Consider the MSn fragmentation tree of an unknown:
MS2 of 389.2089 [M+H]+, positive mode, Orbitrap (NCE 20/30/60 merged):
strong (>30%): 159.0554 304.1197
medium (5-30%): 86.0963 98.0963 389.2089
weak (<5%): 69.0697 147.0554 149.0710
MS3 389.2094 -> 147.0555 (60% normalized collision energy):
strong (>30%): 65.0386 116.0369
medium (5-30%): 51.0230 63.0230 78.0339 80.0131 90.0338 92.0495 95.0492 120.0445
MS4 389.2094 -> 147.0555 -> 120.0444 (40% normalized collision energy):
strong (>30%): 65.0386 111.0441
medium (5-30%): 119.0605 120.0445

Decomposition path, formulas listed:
C22H25N6O+ -(C14H18N4)-> C8H7N2O+ -(CHN)-> C7H6NO+
Formula	C22H24N6O
Class	Organoheterocyclic compounds > Benzimidazoles
Smiles	C1CCN(Cc2nc3ccc(NC(=O)c4ccc5c(cnn5C)c4)cc3[nH]2)C1C
